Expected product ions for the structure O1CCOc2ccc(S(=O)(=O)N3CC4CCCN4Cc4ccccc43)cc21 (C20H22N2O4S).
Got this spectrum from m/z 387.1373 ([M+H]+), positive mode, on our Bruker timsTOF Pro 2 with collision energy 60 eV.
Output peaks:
strong (>30%): 118.066 145.077 187.124
medium (5-30%): 70.065 91.054 117.058 120.081 130.066 131.062 132.081 143.074 147.092 159.093 170.097 172.113 173.108
weak (<5%): 90.046 107.013 135.045 183.011
Collision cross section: 185.1
